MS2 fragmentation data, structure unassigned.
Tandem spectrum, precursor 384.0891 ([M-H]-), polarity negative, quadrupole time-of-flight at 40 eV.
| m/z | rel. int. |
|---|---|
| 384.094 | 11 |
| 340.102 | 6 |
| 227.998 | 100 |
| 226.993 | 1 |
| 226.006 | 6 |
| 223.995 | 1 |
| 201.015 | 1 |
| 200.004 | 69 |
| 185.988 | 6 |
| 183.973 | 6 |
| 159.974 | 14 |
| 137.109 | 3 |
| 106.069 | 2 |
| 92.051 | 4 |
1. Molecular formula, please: C17H21Cl2N3O3
2. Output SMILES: CN1CCOC(CNC(=O)C2CCN(c3ccc(Cl)c(Cl)c3)C2=O)C1
3. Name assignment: 1-(3,4-dichlorophenyl)-N-[(4-methylmorpholin-2-yl)methyl]-2-oxopyrrolidine-3-carboxamide
